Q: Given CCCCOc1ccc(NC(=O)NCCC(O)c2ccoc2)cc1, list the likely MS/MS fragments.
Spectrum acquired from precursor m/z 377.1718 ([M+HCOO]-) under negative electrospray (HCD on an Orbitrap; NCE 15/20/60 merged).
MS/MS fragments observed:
strong (>30%): [44.998 166.050 [C8H8NO3-] 331.165 [C18H23N2O4-]]
medium (5-30%): [41.998 [CNO-] 44.014 [CH2NO-] 107.037 [C6H5NO-] 109.029 [C6H5O2-] 377.171]
